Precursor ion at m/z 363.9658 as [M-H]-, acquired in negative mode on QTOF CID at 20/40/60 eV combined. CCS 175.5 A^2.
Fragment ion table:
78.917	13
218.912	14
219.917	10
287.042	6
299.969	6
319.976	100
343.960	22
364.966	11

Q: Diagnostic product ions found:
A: 78.917 = bromide
Q: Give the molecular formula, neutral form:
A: C12H13BrFNO4S
Q: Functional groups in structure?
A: carboxylic acid, sulfonamide, benzene ring, piperidine, aryl fluoride, aryl bromide
Q: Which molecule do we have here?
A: 1-(4-bromo-2-fluorobenzenesulfonyl)piperidine-3-carboxylic acid
Q: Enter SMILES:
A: O=C(O)C1CCCN(S(=O)(=O)c2ccc(Br)cc2F)C1
